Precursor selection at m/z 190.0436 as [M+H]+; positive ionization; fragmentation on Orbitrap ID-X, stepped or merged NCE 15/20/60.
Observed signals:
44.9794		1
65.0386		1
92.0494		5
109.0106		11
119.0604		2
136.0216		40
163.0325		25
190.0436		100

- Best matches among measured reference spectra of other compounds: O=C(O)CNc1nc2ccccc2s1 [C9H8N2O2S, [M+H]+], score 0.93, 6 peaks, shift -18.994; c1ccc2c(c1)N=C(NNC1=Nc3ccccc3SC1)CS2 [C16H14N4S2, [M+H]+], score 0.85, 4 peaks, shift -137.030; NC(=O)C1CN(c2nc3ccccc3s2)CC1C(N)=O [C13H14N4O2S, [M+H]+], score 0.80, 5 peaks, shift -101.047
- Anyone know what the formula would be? C9H7N3S
- Hydrogen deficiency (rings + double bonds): 8
- Name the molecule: Tricyclazole
- SMILES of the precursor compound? Cc1cccc2sc3nncn3c12
